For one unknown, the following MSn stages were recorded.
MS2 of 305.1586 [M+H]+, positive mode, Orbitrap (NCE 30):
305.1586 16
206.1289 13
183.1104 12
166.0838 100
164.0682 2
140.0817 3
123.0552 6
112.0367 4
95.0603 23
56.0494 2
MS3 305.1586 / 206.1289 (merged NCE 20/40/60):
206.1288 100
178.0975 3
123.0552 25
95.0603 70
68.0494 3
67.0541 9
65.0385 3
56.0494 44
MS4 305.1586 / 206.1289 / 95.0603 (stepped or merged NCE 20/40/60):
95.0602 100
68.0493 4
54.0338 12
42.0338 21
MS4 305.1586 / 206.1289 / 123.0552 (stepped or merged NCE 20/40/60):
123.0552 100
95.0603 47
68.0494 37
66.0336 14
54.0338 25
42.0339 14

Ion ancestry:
C13H20F3N4O+, minus C2H4F3N gives C11H16N3O+, minus C6H9NO gives C5H7N2+
C13H20F3N4O+, minus C2H4F3N gives C11H16N3O+, minus C5H9N gives C6H7N2O+
formula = C13H19F3N4O
smiles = N1(CC(F)(F)F)CCC(NC(=O)Cc2cnn(C)c2)CC1
